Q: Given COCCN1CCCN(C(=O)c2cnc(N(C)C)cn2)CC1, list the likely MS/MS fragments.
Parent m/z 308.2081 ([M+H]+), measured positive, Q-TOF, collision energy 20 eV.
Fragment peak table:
308.208:100 [C15H26N5O2+] 207.124:57 [C10H15N4O+] 150.067:42 [C7H8N3O+] 116.107:9 [C6H14NO+] 265.166:6 [C13H21N4O2+]
157.134:3 [C8H17N2O+] 95.061:2 [C5H7N2+] 276.183:2 [C14H22N5O+] 122.072:2 [C6H8N3+]
CCS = 173.8
